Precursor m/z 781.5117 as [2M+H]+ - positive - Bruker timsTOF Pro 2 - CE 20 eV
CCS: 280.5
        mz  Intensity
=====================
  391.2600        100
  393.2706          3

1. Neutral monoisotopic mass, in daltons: 390.2519
2. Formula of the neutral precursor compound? C22H34N2O4
3. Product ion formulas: 391.2600 C22H35N2O4+
